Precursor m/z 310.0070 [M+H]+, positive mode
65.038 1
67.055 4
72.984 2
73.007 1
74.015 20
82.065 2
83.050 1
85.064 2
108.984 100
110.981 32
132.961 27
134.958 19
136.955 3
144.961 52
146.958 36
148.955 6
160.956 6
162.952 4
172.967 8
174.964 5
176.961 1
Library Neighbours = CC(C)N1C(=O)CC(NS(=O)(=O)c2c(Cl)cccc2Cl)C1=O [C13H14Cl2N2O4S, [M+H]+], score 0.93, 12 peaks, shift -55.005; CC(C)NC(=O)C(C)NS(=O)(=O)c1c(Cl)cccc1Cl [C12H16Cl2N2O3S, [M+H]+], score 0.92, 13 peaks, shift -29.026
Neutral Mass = 308.9993
Formula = C11H13Cl2NO3S
Fragments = 144.961 C6H3Cl2+; 108.984 C6H2Cl+; 74.015 C6H2+; 67.055 C5H7+
Smiles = O=S(=O)(NCC1CCCO1)c1c(Cl)cccc1Cl
Instrument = Bruker timsTOF Pro 2
Collision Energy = 60 eV
Ccs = 158.2
